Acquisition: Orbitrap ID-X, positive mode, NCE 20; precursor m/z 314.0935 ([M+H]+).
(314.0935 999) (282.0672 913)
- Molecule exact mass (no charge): 313.0863
- Which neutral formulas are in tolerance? C16H12FN3O3 (-0.1 ppm), C13H17Cl2N5 (+0.4 ppm), C9H17F5NO3P (-1.3 ppm), C9H18ClFN5O2P (-2.7 ppm), C11H16ClN7S (-4.5 ppm); 27 CHNOPSFCl formulas within 5 ppm
- Which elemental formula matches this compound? C16H12FN3O3
- Peak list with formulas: 282.0672 C15H9FN3O2+
- Losses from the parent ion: CH4O (methanol) to 282.0672
- Name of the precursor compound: Flubendazole
- Putative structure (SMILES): COC(=O)Nc1nc2ccc(C(=O)c3ccc(F)cc3)cc2[nH]1
